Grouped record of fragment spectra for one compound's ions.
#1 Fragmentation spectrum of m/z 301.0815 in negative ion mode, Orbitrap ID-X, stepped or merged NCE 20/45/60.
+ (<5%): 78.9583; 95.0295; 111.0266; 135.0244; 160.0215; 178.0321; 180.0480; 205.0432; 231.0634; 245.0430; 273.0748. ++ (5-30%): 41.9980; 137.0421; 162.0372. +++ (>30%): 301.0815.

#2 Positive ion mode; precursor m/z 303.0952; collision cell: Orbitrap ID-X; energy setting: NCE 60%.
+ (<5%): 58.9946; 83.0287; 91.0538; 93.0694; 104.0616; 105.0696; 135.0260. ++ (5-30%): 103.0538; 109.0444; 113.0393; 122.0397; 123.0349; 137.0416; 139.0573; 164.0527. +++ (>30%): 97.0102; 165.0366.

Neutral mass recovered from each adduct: 302.0888 from 301.0815 as [M-H]-; 302.0879 from 303.0952 as [M+H]+.
formula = C16H15FN2OS
fragments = from the [M-H]- precursor, 205.0432 C10H9N2OS-, 162.0372 C9H8NS-, 137.0421 C8H9S-, 95.0295 C6H4F-, 41.9980 CNO-
smiles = O=C(NN=Cc1cccc(F)c1)c1csc2c1CCCC2
